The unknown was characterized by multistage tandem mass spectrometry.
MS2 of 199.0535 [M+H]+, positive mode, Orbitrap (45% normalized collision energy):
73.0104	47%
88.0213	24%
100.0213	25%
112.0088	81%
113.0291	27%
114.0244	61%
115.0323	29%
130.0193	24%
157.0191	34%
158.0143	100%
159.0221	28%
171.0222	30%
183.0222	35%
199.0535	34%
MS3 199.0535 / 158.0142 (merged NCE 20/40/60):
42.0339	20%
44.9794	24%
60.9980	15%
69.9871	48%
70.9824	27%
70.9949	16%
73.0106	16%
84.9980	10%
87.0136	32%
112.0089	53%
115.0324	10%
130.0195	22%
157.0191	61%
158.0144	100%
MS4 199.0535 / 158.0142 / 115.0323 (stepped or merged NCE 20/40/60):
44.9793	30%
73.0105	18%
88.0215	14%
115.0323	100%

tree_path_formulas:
C8H11N2O2S+, minus C3H5 gives C5H6N2O2S+
{"formula": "C8H10N2O2S", "name": "2-(cyclopropylamino)-4-methyl-1,3-thiazole-5-carboxylic acid", "smiles": "Cc1nc(NC2CC2)sc1C(=O)O"}
